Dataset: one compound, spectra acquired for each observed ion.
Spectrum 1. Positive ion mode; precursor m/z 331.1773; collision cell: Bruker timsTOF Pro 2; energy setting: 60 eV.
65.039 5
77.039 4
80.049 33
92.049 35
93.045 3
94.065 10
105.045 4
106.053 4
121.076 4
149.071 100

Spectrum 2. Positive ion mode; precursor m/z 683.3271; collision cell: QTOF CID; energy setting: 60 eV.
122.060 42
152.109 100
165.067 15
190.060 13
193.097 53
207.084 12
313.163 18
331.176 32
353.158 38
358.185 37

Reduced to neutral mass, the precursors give 330.1700 from 331.1773 as [M+H]+, 330.1689 from 683.3271 as [2M+Na]+.
Formula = C17H22N4O3
Fragments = from the [2M+Na]+ precursor, 353.158 C17H22N4NaO3+; 313.163 C15H22N4NaO2+; 193.097 C10H13N2O2+; 190.060 C7H9N3NaO2+; 122.060 C7H8NO+
Smiles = COc1cccnc1CNC(=O)c1c2c(nn1C)C(C)OC(C)C2
